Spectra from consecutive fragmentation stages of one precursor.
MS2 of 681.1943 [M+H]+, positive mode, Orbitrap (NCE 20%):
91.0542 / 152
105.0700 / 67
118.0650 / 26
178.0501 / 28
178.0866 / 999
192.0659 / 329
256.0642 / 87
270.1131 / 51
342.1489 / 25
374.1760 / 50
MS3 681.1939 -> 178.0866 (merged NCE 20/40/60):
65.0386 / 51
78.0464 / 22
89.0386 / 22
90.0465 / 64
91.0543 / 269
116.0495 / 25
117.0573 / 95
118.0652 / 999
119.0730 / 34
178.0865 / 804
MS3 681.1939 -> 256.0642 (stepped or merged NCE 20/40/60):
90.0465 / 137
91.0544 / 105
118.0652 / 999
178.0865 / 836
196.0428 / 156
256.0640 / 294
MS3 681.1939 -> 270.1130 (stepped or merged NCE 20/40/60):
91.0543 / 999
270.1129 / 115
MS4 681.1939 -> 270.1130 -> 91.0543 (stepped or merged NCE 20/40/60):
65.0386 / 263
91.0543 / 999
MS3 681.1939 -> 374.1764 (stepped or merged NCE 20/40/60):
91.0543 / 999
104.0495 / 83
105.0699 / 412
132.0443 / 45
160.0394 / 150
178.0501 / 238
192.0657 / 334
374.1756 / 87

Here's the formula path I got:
C34H37N2O9S2+ -(C24H25NO7S2)-> C10H12NO2+
C34H37N2O9S2+ -(C23H23NO5S)-> C11H14NO4S+
C34H37N2O9S2+ -(C18H21NO6S2)-> C16H16NO3+ -(C9H9NO3)-> C7H7+
formula	C34H36N2O9S2
smiles	O=C(CN(c1ccc(CN(c2ccc(OCc3ccc(C)cc3)c(C(=O)OC)c2)S(=O)(=O)Cc2ccccc2)cc1)S(C)(=O)=O)OC
name	PTP1B-IN-2
